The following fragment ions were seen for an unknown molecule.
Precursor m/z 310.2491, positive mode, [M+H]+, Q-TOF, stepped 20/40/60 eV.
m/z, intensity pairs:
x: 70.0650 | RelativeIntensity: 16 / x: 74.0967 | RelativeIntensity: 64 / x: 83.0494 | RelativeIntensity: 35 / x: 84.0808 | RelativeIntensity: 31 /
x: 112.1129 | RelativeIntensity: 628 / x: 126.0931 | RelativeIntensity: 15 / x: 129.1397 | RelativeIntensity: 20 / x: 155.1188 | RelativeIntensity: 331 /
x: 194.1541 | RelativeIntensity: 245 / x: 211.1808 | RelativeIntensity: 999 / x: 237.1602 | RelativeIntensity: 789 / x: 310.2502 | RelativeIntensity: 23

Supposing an [M+H]+ ion, M works out to 310.2491 - 1.0073 = 309.2418 Da.
7 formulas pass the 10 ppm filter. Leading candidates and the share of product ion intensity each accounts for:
C17H31N3O2 +0.6 ppm, 100%
C10H31N9S -1.6 ppm, 49%
C10H28FN9O +5.6 ppm, 88%
C15H30F3N3 +8.5 ppm, 49%
C13H27N9 +9.3 ppm, 100%
Coverage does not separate C17H31N3O2 from C13H27N9; the formula is C17H31N3O2 (+0.6 ppm, RDBE 4).
Peak-by-peak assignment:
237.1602 C13H21N2O2+, loss of C4H11N
211.1808 C12H23N2O+, loss of C5H9NO
194.1541 C12H20NO+, loss of C5H12N2O
155.1188 C8H15N2O+, loss of C9H17NO
112.1129 C7H14N+, loss of C10H18N2O2
83.0494 C5H7O+, loss of C12H25N3O
74.0967 C4H12N+, loss of C13H20N2O2
Substructure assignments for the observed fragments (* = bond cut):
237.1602 *C(=O)NC(C)C1CCCN(C(=O)C2CCC2)C1
211.1808 *NC(C)C1CCCN(C(=O)C2CCC2)C1
194.1541 *C(C)C1CCCN(C(=O)C2CCC2)C1
112.1129 *C(C)C1CCCN(*)C1
Hit: 3-tert-butyl-1-[1-(1-cyclobutanecarbonylpiperidin-3-yl)ethyl]urea, C17H31N3O2, CC(NC(=O)NC(C)(C)C)C1CCCN(C(=O)C2CCC2)C1
